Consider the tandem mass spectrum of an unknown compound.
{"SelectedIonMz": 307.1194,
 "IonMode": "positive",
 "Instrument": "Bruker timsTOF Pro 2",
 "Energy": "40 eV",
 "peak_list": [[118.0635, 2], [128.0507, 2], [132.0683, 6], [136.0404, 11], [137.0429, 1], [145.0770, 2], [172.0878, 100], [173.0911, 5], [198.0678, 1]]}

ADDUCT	[M+H]+
FORMULA	C17H14N4O2
GROUPS	amide; benzene ring; pyridine; pyrimidine
SMILES	Cc1ccc(C(=O)Nc2ccc(-c3cncnc3)cc2)c(=O)[nH]1
